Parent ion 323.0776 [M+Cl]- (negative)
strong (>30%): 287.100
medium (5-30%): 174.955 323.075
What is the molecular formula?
C13H15F3N2O2
Composition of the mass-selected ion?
C13H15ClF3N2O2-
What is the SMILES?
O=C(NCC1CCCOC1)c1ccc(C(F)(F)F)nc1
Instrument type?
Orbitrap ID-X
Which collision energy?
20% (normalized)
